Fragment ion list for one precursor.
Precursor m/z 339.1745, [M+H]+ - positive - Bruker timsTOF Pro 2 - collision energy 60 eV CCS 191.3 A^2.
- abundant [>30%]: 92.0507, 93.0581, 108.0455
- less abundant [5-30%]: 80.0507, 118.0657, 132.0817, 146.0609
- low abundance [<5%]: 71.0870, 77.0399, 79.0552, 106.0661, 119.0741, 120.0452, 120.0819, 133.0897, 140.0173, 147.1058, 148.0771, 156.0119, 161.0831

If [M+H]+ is correct, the neutral compound is 339.1745 - 1.0073 = 338.1672 Da.
Formula: C17H26N2O3S, +2.4 ppm, RDBE 6 (one of 43 candidates at 10 ppm).
Fragment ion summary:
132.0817 C9H10N+, loss of C8H17NO3S
93.0581 C6H7N+, loss of C11H20NO3S
92.0507 C6H6N+, loss of C11H21NO3S
80.0507 C5H6N+, loss of C12H21NO3S
77.0399 C6H5+, loss of C11H22N2O3S; phenyl
Fragment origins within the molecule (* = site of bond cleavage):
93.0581 *Nc1ccc(*)cc1
92.0507 *Nc1ccc(*)cc1
77.0399 *c1ccc(*)cc1
Final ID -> CCC(CC)C(=O)Nc1ccc(S(=O)(=O)NC2CCCC2)cc1 | C17H26N2O3S
